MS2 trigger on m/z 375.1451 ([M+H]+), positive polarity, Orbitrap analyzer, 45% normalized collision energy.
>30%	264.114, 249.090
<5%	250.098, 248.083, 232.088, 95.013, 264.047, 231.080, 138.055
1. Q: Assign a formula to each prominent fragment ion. 264.114 C16H14N3O+
2. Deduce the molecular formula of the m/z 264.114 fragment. C16H14N3O+
3. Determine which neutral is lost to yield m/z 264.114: C5H5NO2
4. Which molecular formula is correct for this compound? C21H18N4O3
5. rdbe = 15
6. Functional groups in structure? amide; methoxy; pyridine; furan
7. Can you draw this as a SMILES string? COc1ccc2c(n1)c(CCNC(=O)c1ccco1)c1n2Cc2cccnc2-1
8. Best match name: nmdpef
